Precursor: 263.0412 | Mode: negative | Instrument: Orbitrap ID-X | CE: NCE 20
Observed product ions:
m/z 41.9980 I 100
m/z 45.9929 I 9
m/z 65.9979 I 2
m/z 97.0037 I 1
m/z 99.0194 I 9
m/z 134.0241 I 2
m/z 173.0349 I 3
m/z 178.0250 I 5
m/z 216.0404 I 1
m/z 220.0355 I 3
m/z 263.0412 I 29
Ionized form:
[M-H]-
From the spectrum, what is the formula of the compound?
C10H8N4O5
What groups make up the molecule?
imide; nitro; urea; furan
Translate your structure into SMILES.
O=C1CN(N=CC=Cc2ccc([N+](=O)[O-])o2)C(=O)N1
Identify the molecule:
Furagin
